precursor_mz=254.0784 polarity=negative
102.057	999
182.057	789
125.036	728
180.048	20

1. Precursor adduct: [M-H]-
2. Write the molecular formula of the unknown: C10H13N3O5
3. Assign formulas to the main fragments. 182.057 C7H8N3O3-, 125.036 C5H5N2O2-, 102.057 C4H8NO2-
4. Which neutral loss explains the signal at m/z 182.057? C3H4O2
5. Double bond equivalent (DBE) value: 6
6. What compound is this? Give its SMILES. CC(C(=O)O)N(C)C(=O)c1c[nH]c(=O)n(C)c1=O
7. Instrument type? Bruker timsTOF Pro 2
8. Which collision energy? 40 eV
9. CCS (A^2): 152.9
